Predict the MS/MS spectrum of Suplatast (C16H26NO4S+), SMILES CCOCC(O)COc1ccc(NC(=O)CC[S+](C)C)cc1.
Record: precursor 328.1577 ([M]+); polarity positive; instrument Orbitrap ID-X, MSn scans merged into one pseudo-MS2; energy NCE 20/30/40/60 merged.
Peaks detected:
45.0334:3[C2H5O+] 55.0177:3[C3H3O+] 57.0333:14[C3H5O+] 59.0490:11[C3H7O+] 75.0439:13[C3H7O2+] 81.0333:2[C5H5O+] 94.0412:2[C6H6O+] 103.0753:26[C5H11O2+] 108.0442:35[C6H6NO+] 122.0599:19[C7H8NO+] 176.0707:3[C10H10NO2+] 202.0863:3[C12H12NO2+] 210.1126:10[C11H16NO3+] 224.1281:15[C12H18NO3+] 266.1384:100[C14H20NO4+] 328.1575:6[C16H26NO4S+]
